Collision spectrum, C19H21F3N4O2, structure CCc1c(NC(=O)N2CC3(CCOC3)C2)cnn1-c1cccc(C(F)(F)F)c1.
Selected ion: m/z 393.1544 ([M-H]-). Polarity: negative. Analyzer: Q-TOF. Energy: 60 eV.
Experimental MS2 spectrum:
> 280.0703 7 [C13H9F3N3O-]
> 253.0598 22 [C12H8F3N2O-]
> 237.0636 12 [C12H8F3N2-]
> 226.0728 7 [C11H9F3N2-]
> 225.0645 66 [C11H8F3N2-]
> 225.0278 68
> 222.0415 26 [C11H5F3N2-]
> 211.0484 21 [C10H6F3N2-]
> 210.0531 28 [C11H7F3N-]
> 209.0335 18 [C10H4F3N2-]
> 205.0586 16 [C11H7F2N2-]
> 198.0548 8
> 190.0476 25
> 170.0222 100
> 165.0456 9 [C11H5N2-]
> 160.0379 8
Collision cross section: 199.7
